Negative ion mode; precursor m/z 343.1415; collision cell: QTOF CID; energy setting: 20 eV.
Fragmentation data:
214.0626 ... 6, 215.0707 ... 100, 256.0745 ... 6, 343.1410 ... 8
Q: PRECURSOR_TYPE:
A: [M-H]-
Q: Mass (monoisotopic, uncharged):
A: 344.1485
Q: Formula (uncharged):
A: C17H20N4O4
Q: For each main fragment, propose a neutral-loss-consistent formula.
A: 256.0745 C13H10N3O3-, 214.0626 C11H8N3O2-
Q: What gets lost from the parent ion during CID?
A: C4H9NO (morpholine) to 256.0745
Q: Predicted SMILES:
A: Cn1cc(C(=O)Nc2ccc(OCC(=O)N3CCOCC3)cc2)cn1
